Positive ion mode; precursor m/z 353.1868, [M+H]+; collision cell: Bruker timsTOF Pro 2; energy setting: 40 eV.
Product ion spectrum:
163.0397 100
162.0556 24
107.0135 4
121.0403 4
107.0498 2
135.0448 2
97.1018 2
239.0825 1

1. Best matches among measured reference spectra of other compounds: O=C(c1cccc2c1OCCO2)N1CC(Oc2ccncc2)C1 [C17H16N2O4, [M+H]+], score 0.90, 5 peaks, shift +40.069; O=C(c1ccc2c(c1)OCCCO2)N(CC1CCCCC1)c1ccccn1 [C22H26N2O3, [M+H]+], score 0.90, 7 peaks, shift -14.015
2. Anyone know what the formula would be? C21H24N2O3
3. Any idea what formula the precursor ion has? C21H25N2O3+
4. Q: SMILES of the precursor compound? O=C(c1cccc2c1OCCO2)N(CC1CCCCC1)c1ccccn1
